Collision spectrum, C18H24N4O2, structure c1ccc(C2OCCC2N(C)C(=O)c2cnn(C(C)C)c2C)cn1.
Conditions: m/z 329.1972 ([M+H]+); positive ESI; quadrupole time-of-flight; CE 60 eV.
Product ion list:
109.040 | 100 (C5H5N2O+); 148.077 | 47 (C9H10NO+); 131.052 | 28 (C9H7O+); 80.050 | 16 (C5H6N+); 130.066 | 16 (C9H8N+); 103.055 | 11 (C8H7+); 121.066 | 9 (C8H9O+); 79.042 | 9 (C5H5N+)
Collision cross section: 186.6
